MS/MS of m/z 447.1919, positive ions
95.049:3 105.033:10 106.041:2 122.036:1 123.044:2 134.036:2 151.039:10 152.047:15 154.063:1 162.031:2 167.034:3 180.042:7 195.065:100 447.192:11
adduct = [M+H]+
neutral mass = 446.1842
candidate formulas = C26H26N2O5 (+1.0 ppm), C14H33Cl2N8O2P (+1.1 ppm), C18H27F5N2O5 (+1.4 ppm), C12H32ClN10O2PS (-2.3 ppm), C16H33ClF2N6S2 (-4.1 ppm); 98 CHNOPSFCl formulas within 5 ppm
formula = C26H26N2O5
smiles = COc1ccc(C(=O)Nc2ccc3c(c2)CN(C(=O)c2ccccc2)CC3)c(OC)c1OC
instrument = Orbitrap ID-X
collision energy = stepped or merged NCE 20/30/60
